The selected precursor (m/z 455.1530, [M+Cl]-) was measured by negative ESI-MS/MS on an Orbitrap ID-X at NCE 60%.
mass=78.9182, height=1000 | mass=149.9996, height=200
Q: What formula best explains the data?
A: C20H28N4O4S
Q: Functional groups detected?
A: methoxy, sulfonamide, urea, benzene ring, piperidine
Q: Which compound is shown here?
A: 1-(3-METHOXYPROPYL)-3-[1-(4-METHYL-1,1-DIOXIDO-5-PHENYL-3-ISOTHIAZOLYL)-4-PIPERIDINYL]UREA
Q: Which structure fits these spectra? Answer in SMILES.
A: COCCCNC(=O)NC1CCN(C2=NS(=O)(=O)C(c3ccccc3)=C2C)CC1
